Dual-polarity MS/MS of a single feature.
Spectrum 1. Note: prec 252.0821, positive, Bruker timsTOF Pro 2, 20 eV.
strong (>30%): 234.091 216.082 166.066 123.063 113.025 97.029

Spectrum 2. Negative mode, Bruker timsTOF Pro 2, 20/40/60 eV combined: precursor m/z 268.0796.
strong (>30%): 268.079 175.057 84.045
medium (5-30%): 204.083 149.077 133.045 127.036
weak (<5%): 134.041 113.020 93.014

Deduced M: 269.0854 from 252.0821 as [M+H-H2O]+, 269.0869 from 268.0796 as [M-H]-.
- So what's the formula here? C13H13F2NO3
- What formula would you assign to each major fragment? from the [M-H]- precursor, 204.083 C12H11FNO-, 127.036 C7H5F2-, 93.014 C6H2F-, 84.045 C4H6NO-
- Assigned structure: O=C(O)C1(C(=O)NCCc2c(F)cccc2F)CC1
